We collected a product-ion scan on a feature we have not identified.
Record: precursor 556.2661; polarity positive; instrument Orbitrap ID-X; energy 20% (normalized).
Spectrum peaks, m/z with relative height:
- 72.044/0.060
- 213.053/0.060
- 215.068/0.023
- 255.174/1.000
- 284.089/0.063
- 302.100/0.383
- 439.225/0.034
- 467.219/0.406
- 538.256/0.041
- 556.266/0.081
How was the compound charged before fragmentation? [M+H]+. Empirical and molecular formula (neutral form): C32H36F3NO4. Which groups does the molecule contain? carboxylic acid, amide, benzene ring, trifluoromethyl. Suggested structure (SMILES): Cc1cc(OC(CCC(F)(F)F)c2ccc(C(=O)NCCC(=O)O)cc2)cc(C)c1-c1ccc(C(C)(C)C)cc1. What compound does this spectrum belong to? Adomeglivant.
